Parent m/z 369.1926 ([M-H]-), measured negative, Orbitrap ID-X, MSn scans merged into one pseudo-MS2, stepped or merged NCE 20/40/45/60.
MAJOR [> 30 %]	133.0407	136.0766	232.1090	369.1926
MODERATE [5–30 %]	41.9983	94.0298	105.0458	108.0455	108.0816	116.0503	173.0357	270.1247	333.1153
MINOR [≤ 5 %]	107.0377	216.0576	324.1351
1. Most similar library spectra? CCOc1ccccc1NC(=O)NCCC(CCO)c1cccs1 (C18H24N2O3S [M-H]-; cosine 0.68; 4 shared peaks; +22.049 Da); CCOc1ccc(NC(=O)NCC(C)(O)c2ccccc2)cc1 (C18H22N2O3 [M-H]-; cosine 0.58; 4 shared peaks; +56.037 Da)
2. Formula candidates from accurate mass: C20H26N4O3 (-1.7 ppm), C15H26F4N4O2 (+1.9 ppm), C19H30O7 (+2.0 ppm); 29 CHNOPSFCl formulas within 5 ppm
3. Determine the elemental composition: C20H26N4O3
4. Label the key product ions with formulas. 232.1090 C12H14N3O2-, 136.0766 C8H10NO-, 133.0407 C7H5N2O-
5. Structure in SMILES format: CC(C)c1cc(C(=O)Nc2ccc(NC(=O)CCN(C)C)cc2)cc(=O)[nH]1
